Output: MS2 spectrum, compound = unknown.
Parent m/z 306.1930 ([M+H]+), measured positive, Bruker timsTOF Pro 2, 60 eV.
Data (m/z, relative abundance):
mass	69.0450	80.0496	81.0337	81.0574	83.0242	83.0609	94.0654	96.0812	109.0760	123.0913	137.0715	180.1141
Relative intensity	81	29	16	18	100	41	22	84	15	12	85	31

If [M+H]+ is correct, the neutral compound is 306.1930 - 1.0073 = 305.1857 Da.
10 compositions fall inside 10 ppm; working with C15H23N5O2 (+1.8 ppm; RDBE 7).
Can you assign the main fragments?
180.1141 C9H14N3O+, loss of C6H10N2O
137.0715 C7H9N2O+, loss of C8H15N3O
96.0812 C6H10N+, loss of C9H14N4O2
94.0654 C6H8N+, loss of C9H16N4O2
83.0609 C4H7N2+, loss of C11H17N3O2
83.0242 C3H3N2O+, loss of C12H21N3O
81.0574 C5H7N+, loss of C10H17N4O2
80.0496 C5H6N+, loss of C10H18N4O2
69.0450 C3H5N2+, loss of C12H19N3O2
Interpreted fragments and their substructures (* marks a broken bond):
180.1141 *CN1CCC(c2nc(C)no2)CC1
137.0715 *Cc1nc(C(C)(C)C)no1
96.0812 *CN1CCC(*)CC1
94.0654 *CN1CCC(*)CC1
Hit: 1-[(3-tert-butyl-1,2,4-oxadiazol-5-yl)methyl]-4-(3-methyl-1,2,4-oxadiazol-5-yl)piperidine, C15H23N5O2, CC(C)(C)c1noc(CN2CCC(c3nc(C)no3)CC2)n1
